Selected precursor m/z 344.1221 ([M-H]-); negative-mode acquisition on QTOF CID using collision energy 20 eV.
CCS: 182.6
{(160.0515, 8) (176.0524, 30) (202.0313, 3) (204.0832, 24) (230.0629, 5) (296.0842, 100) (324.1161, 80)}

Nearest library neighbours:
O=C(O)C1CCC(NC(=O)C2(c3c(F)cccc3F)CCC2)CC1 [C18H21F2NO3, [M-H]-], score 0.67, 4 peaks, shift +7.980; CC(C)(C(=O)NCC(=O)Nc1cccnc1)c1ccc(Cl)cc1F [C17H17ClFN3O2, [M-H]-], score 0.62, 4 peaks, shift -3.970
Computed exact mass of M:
345.1289
Formulas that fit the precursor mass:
C14H29Cl2NO2S (-0.7 ppm), C12H25ClFN3O3S (+1.3 ppm), C18H17F2N3O2 (+1.4 ppm), C14H24N3O3PS (+5.1 ppm), C10H22ClF2N7S (-5.9 ppm); 67 CHNOPSFCl formulas within 10 ppm
What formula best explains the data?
C18H17F2N3O2
Looking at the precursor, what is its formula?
C18H16F2N3O2-
Fragmentation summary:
324.1161 C18H15FN3O2-, 296.0842 C16H11FN3O2-, 230.0629 C13H9FNO2-, 204.0832 C12H11FNO-, 160.0515 C8H6N3O-
Which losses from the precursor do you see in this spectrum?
FH (hydrogen fluoride) to 324.1161
Present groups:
amide; benzene ring; pyridine; aryl fluoride
Suggested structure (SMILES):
O=C(CNC(=O)C1(c2ccc(F)cc2F)CCC1)Nc1cccnc1
Putative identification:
2-{[1-(2,4-difluorophenyl)cyclobutyl]formamido}-N-(pyridin-3-yl)acetamide
